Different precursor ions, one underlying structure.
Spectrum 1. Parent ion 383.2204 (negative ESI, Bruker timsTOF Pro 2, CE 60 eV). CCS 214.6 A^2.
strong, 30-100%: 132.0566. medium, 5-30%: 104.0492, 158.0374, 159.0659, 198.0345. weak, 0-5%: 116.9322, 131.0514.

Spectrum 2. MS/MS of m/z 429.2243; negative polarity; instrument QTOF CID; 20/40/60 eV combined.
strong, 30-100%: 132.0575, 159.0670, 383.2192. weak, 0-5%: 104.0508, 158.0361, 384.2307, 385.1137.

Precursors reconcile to 384.2277 from 383.2204 as [M-H]-; 384.2261 from 429.2243 as [M+HCOO]-.
1. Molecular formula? C20H28N6O2
2. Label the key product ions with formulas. from the [M-H]- precursor, 159.0659 C8H7N4-
3. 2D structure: c1(NC(=O)NCC2(N3CCOCC3)CCCCC2)cnn(-c2ccccc2)n1
4. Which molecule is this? 1-{[1-(morpholin-4-yl)cyclohexyl]methyl}-3-(2-phenyl-2H-1,2,3-triazol-4-yl)urea
